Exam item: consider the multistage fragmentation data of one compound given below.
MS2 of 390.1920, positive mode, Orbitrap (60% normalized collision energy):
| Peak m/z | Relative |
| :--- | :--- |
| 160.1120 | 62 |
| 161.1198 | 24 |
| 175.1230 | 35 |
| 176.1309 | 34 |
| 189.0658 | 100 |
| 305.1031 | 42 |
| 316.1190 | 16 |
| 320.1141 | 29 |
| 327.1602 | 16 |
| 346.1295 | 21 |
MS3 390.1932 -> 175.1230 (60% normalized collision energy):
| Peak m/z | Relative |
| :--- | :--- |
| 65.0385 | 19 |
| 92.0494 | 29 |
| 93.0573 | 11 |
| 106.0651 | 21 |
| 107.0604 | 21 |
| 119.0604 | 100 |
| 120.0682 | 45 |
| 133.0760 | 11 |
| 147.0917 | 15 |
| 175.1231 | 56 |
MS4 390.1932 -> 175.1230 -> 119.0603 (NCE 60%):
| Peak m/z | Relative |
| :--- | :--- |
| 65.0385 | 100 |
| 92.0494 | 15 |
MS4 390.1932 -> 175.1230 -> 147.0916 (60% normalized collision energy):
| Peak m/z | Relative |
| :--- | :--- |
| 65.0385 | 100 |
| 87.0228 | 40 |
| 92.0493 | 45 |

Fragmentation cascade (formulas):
C22H24N5O2+ -(C11H9N3O2)-> C11H15N2+ -(C4H8)-> C7H7N2+
C22H24N5O2+ -(C11H9N3O2)-> C11H15N2+ -(C2H4)-> C9H11N2+
- Ionized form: [M+H]+
- Provide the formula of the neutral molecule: C22H23N5O2
- Molecular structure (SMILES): O=C(O)c1cccc(Nc2ccnc(Nc3ccc(N4CCCCC4)cc3)n2)c1
